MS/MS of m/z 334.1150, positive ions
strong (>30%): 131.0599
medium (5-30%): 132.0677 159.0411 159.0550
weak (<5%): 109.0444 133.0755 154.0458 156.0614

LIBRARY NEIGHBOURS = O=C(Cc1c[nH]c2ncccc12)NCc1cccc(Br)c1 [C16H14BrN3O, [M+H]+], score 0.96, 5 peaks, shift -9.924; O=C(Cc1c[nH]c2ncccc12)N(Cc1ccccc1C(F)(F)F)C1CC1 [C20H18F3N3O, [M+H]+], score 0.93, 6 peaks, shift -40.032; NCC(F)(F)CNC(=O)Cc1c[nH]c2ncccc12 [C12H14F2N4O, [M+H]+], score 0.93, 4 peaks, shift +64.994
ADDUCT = [M+H]+
FORMULA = C17H14F3N3O
FRAGMENTS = 159.0550 C9H7N2O+; 159.0411 C8H6F3+; 132.0677 C8H8N2+; 131.0599 C8H7N2+
SMILES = O=C(Cc1c[nH]c2ncccc12)NCc1ccc(C(F)(F)F)cc1
NAME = 2-{1H-PYRROLO[2,3-B]PYRIDIN-3-YL}-N-{[4-(TRIFLUOROMETHYL)PHENYL]METHYL}ACETAMIDE
INSTRUMENT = Orbitrap ID-X
COLLISION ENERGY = 60% (normalized)
